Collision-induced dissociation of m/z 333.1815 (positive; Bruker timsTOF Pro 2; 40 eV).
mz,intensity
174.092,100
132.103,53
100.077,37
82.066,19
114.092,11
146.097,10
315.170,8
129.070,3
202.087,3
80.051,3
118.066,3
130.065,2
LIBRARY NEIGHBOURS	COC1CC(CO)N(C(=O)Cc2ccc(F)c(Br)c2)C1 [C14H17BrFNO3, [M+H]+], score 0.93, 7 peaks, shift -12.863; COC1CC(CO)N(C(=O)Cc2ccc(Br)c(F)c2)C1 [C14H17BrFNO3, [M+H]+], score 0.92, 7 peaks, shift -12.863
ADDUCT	[M+H]+
CANDIDATE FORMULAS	C11H24N8O2S (-0.2 ppm), C18H24N2O4 (+1.9 ppm), C14H28F3O3P (+4.2 ppm); 35 CHNOPSFCl formulas within 10 ppm
FORMULA	C18H24N2O4
GROUPS	amide; lactam; alcohol; methoxy; benzene ring; pyrrolidine
SMILES	COC1CC(CO)N(C(=O)Cc2cccc(N3CCCC3=O)c2)C1
NAME	1-(3-{2-[(2S,4R)-2-(hydroxymethyl)-4-methoxypyrrolidin-1-yl]-2-oxoethyl}phenyl)pyrrolidin-2-one
